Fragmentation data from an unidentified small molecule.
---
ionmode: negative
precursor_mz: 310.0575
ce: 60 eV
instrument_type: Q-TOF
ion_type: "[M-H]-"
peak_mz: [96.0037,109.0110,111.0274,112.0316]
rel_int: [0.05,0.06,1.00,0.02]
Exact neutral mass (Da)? 311.0650. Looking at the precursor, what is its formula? C14H16NO3S2-. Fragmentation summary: 111.0274 C6H7S-, 109.0110 C6H5S-, 96.0037 C5H4S-. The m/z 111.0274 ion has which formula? C6H7S-. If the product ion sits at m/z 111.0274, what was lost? C8H9NO3S. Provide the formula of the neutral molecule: C14H17NO3S2. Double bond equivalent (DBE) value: 7. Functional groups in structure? alcohol; sulfonamide; benzene ring; thiophene. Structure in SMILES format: Cc1cc(S(=O)(=O)NC(CO)c2ccccc2)c(C)s1.
